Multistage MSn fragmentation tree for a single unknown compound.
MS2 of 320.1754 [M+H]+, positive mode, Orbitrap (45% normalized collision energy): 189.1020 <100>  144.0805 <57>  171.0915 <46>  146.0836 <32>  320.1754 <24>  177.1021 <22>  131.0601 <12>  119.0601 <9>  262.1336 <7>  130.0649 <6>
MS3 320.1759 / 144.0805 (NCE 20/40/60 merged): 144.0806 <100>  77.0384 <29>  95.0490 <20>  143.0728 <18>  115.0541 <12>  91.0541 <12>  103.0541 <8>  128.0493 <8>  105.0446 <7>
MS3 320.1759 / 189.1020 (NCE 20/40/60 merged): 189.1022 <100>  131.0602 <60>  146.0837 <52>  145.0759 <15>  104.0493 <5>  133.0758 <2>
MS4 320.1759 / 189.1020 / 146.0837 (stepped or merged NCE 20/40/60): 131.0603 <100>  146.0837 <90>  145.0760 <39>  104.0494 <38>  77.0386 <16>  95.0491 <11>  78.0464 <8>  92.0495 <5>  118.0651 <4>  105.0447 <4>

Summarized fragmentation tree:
C20H22N3O+, minus C10H12N2O gives C10H10N+
C20H22N3O+, minus C9H9N gives C11H13N2O+, minus C2H3O gives C9H10N2+
Question: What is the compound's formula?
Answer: C20H21N3O
Question: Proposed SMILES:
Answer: Cc1[nH]c2ccccc2c1Cc1nc2ccccc2n1CC(C)O
